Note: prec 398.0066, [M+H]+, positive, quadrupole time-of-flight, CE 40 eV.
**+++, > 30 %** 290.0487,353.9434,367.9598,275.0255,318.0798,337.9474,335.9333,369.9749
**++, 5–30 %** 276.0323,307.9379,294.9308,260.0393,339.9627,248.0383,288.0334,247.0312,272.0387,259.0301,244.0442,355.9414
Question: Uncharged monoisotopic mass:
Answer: 396.9983
Question: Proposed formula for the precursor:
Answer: C16H17BrNO4S+
Question: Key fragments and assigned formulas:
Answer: 369.9749 C14H13BrNO4S+; 367.9598 C14H11BrNO4S+; 353.9434 C13H9BrNO4S+; 337.9474 C13H9BrNO3S+; 335.9333 C13H7BrNO3S+; 318.0798 C16H16NO4S+; 307.9379 C12H7BrNO2S+; 290.0487 C14H12NO4S+
Question: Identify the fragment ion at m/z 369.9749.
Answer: C14H13BrNO4S+
Question: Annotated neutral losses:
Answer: C2H4 (ethylene) to 369.9749; BrH (hydrogen bromide) to 318.0798
Question: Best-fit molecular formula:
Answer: C16H16BrNO4S
Question: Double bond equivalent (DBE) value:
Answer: 9
Question: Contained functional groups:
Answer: ester; methoxy; benzene ring; thiazole; aryl bromide
Question: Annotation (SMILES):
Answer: CCOc1c(Br)cc(C=Cc2ncc(C(=O)OC)s2)cc1OC
Question: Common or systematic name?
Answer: methyl 2-[2-(3-bromo-4-ethoxy-5-methoxyphenyl)ethenyl]-1,3-thiazole-5-carboxylate
